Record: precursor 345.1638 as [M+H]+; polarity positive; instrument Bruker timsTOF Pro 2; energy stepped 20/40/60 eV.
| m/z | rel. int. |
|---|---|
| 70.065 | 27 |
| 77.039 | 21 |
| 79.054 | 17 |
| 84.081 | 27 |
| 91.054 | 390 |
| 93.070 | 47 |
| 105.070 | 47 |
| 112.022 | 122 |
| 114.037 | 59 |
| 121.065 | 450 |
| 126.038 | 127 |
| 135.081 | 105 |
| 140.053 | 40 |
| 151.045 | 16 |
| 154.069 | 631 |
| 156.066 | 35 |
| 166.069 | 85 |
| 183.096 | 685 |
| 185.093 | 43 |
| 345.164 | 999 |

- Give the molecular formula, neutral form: C19H24N2O2S
- Substructure-indicative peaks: 91.054 = benzyl/tropylium
- Proposed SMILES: C1CCN(C(=O)CCc2ccccc2OC)CC1c1nc(C)cs1
- Structure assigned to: 3-(2-methoxyphenyl)-1-[3-(4-methyl-1,3-thiazol-2-yl)piperidin-1-yl]propan-1-one
